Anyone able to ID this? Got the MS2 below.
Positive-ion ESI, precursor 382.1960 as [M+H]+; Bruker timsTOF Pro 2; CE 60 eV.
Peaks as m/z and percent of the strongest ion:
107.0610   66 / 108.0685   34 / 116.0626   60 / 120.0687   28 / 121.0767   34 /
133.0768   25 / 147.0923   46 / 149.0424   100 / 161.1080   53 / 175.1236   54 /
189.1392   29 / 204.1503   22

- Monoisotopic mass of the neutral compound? 381.1875
- Can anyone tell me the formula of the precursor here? C22H28N3OS+
- Which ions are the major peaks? 175.1236 C11H15N2+; 161.1080 C10H13N2+; 149.0424 C9H9S+; 147.0923 C9H11N2+; 121.0767 C7H9N2+; 116.0626 C9H8+; 108.0685 C6H8N2+; 107.0610 C6H7N2+
- Identify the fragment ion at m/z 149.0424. C9H9S+
- The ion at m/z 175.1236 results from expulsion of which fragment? C11H13NOS
- Anyone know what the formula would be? C22H27N3OS
- Calc. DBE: 11
- List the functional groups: amide; aniline nitrogen; thioether; benzene ring; pyridine; piperidine
- SMILES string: c1cnccc1N1CCC(CCNC(=O)C2CCSc3ccccc32)CC1
- Compound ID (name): N-{2-[1-(pyridin-4-yl)piperidin-4-yl]ethyl}-3,4-dihydro-2H-1-benzothiopyran-4-carboxamide
